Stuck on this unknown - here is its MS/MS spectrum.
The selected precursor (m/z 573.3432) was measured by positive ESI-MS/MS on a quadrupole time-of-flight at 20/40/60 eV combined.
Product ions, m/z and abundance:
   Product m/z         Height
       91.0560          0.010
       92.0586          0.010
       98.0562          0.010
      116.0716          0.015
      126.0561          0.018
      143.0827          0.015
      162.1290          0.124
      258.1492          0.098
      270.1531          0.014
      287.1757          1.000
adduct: [2M+H]+
neutral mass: 286.1681
fragments: 287.1757 C17H23N2O2+; 258.1492 C16H20NO2+; 162.1290 C11H16N+
formula: C17H22N2O2
groups: amide; lactam; benzene ring; pyrrolidine
smiles: O=C1CCC(C(=O)N2CCCC2Cc2ccccc2)CN1
